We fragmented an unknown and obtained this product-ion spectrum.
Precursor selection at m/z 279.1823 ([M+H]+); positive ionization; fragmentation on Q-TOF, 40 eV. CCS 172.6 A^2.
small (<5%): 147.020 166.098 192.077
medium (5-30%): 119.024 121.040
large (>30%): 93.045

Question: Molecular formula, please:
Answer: C14H22N4O2
Question: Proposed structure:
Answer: CCC(CC)NC(=O)Nc1cccc(C(=O)N(C)C)n1
